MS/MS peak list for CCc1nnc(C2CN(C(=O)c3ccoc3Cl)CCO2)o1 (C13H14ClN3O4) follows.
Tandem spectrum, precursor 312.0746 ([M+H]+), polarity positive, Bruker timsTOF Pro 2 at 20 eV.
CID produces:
**+++ (over 30%)** 128.9745 [C5H2ClO2+], 172.0167 [C7H7ClNO2+], 312.0752 [C13H15ClN3O4+]
**++ (5 to 30%)** 141.0669 [C6H9N2O2+], 182.0932 [C8H12N3O2+], 214.0272 [C9H9ClNO3+], 256.0492 [C10H11ClN3O3+]
**+ (up to 5%)** 276.0997 [C13H14N3O4+]
